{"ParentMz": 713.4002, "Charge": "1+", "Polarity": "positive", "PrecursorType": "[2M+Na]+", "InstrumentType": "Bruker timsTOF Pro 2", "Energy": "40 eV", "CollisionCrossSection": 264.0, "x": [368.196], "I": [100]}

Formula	C19H27N3O3
Rdbe	8
